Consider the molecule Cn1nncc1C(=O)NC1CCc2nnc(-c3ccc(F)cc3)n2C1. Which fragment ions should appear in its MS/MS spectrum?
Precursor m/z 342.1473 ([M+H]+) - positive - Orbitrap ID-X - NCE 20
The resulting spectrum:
82.0285 93 C4H4NO+
145.1010 384
194.0785 828
198.0758 120
216.0930 350 C12H11FN3+
217.1008 183 C12H12FN3+
233.1196 124 C12H14FN4+
259.0987 246 C13H12FN4O+
286.1465 103
314.1411 153
342.1465 999 C16H17FN7O+
